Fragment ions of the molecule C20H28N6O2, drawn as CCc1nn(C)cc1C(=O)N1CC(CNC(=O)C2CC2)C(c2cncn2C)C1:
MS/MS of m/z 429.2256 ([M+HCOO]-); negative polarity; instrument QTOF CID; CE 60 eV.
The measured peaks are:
intense (30-100%): m/z 84.0453
moderate (5-30%): m/z 110.0607; 117.0468; 120.0455; 145.0770; 152.0813; 152.0871; 226.0848
Ion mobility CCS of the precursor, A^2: 208.0
